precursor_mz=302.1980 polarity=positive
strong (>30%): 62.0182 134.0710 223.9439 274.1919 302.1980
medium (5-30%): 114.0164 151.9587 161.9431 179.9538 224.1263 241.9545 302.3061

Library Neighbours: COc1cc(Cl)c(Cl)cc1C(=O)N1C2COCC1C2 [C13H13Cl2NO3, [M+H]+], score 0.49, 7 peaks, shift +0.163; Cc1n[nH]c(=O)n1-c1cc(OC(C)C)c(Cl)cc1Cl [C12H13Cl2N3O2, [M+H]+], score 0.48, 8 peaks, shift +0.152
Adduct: [M+H]+
Candidate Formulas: C16H23N5O (+1.5 ppm), C14H28N3O2P (-4.0 ppm), C15H28ClN3O (-4.5 ppm); 6 CHNOPSFCl formulas within 5 ppm
Formula: C16H23N5O
Groups: amide, benzene ring
Smiles: CC(CC(=O)Nc1ccccc1-c1nn[nH]n1)CC(C)(C)C
Instrument: Orbitrap ID-X
Collision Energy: 20% (normalized)
